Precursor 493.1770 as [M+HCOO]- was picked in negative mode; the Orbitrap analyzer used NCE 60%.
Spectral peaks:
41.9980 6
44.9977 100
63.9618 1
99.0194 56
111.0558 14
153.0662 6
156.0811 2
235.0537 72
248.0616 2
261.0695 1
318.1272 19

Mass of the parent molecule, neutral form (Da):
448.1780
Identify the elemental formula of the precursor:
C22H29N4O7S-
Fragment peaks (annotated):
235.0537 C11H11N2O2S-; 99.0194 C3H3N2O2-; 44.9977 CHO2-
Class-specific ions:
41.9980 = cyanate
Give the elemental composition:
C21H28N4O5S
Number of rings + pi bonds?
10
Notes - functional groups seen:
ester; sulfonamide; urea; benzene ring; piperidine
Translate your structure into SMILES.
CCOC(=O)CNC(=O)NC1CCN(C2=NS(=O)(=O)C(c3ccc(C)cc3)=C2C)CC1
Molecule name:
ETHYL N-({1-[4-METHYL-5-(4-METHYLPHENYL)-1,1-DIOXIDO-3-ISOTHIAZOLYL]-4-PIPERIDINYL}CARBAMOYL)GLYCINATE
